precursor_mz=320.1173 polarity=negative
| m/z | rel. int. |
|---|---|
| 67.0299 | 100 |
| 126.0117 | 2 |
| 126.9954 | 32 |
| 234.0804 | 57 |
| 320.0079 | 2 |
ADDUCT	[M-H]-
FORMULA	C16H20ClN3O2
FRAGMENTS	126.9954 C6H4ClO-, 67.0299 C3H3N2-
SMILES	CC(C)(Oc1ccc(Cl)cc1)C(=O)NCCCn1ccnc1
NAME	2-(4-chlorophenoxy)-N-[3-(1H-imidazol-1-yl)propyl]-2-methylpropanamide
INSTRUMENT	Orbitrap ID-X, MSn scans merged into one pseudo-MS2
COLLISION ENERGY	merged NCE 20/30/40/60
